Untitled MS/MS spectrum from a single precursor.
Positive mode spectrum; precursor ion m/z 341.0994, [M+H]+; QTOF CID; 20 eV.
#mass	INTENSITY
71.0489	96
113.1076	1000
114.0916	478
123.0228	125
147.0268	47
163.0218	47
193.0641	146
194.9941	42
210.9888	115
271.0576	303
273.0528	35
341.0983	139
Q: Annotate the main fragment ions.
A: 271.0576 C11H15N2O2S2+; 210.9888 C9H7O2S2+; 194.9941 C9H7OS2+; 193.0641 C6H13N2O3S+; 147.0268 C9H7S+; 114.0916 C6H12NO+; 113.1076 C6H13N2+; 71.0489 C4H7O+
Q: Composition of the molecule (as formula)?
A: C15H20N2O3S2
Q: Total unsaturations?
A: 7
Q: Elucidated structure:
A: Cc1sc2ccccc2c1S(=O)(=O)NCCNC(=O)C(C)C
